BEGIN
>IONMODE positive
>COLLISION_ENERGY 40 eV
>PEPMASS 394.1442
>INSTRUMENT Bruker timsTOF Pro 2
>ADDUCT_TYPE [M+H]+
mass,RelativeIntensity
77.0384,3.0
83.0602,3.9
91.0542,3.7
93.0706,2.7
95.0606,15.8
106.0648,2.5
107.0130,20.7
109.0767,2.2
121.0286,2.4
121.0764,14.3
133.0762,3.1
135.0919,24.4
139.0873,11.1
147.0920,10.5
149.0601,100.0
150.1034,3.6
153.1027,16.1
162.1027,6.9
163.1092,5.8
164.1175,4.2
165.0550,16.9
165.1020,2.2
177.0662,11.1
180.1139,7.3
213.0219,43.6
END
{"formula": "C18H23N3O5S", "fragments": "213.0219 C9H9O4S+, 153.1027 C8H13N2O+, 149.0601 C9H9O2+, 139.0873 C7H11N2O+, 135.0919 C8H11N2+, 121.0764 C7H9N2+, 107.0130 C6H3O2+, 95.0606 C5H7N2+", "groups": "alcohol, sulfonamide, benzene ring, pyrrolidine, pyrazole", "smiles": "c1(C2CN(S(=O)(=O)c3ccc4c(c3)OCCCO4)CC2CO)cnn(C)c1"}
